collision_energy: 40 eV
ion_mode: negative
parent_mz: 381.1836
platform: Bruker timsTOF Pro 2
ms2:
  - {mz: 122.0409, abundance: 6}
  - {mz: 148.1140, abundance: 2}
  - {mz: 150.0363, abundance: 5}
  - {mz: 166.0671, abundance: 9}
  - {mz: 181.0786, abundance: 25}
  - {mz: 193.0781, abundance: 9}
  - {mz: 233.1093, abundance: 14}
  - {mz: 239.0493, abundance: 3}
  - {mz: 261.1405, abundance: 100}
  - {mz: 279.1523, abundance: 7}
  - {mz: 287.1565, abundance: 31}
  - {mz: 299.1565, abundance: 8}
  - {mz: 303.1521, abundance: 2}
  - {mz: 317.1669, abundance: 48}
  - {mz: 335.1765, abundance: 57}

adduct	[M+HCOO]-
neutral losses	CH2O2 (formic acid from the adduct) to 335.1765
formula	C18H25FN2O3
groups	amide, alcohol, tertiary amine, benzene ring, pyrrolidine, aryl fluoride
smiles	O=C(CN1CCCC1C1COCCC1O)NCc1ccc(F)cc1
